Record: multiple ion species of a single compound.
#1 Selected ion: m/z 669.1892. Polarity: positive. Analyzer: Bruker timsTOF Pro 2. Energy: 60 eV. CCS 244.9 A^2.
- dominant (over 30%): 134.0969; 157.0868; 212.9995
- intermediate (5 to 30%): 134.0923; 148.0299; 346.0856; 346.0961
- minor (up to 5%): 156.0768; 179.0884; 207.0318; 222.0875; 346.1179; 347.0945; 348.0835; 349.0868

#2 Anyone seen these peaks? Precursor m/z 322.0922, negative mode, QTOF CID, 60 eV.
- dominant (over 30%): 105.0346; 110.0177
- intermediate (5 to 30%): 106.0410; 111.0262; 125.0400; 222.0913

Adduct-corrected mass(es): 323.1000 from 669.1892 as [2M+Na]+, 323.0995 from 322.0922 as [M-H]-.
Determine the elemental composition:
C16H18FNO3S
Assigned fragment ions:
from the [2M+Na]+ precursor, 134.0969 C9H12N+
Enter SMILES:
COc1ccc(S(=O)(=O)Nc2c(C)cc(C)cc2C)c(F)c1
